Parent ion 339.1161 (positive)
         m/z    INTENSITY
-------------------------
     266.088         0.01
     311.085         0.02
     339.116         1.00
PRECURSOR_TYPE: [M+H]+. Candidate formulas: C19H18N2O2S (-0.2 ppm), C16H22ClF3S (+1.6 ppm), C12H18N8S2 (-2.3 ppm), C10H18F4N2O6 (-3.8 ppm); 39 CHNOPSFCl formulas within 5 ppm. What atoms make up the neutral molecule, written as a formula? C19H18N2O2S. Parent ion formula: C19H19N2O2S+. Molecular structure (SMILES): c1cccc(-c2nc(N(C)c3ccc(C(=O)OCC)cc3)cs2)c1. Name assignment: Neuropathiazol. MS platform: Orbitrap ID-X. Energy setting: NCE 15.
